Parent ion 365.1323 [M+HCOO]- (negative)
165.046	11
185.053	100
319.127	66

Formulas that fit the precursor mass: C17H18F2N2O2 (+1.4 ppm), C11H24Cl2F2N4 (-1.6 ppm), C7H16F4N8O2 (+2.7 ppm), C11H20F4N2O4 (-5.7 ppm); 47 CHNOPSFCl formulas within 10 ppm. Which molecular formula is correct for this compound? C17H18F2N2O2. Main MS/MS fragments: 319.127 C17H17F2N2O2-, 185.053 C8H7F2N2O-, 165.046 C8H6FN2O-. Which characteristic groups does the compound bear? alcohol; urea; benzene ring; aryl fluoride. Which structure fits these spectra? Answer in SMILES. O=C(NCc1cc(F)ccc1F)NC(CO)Cc1ccccc1. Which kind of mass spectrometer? Bruker timsTOF Pro 2. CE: 20 eV. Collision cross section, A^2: 187.0.
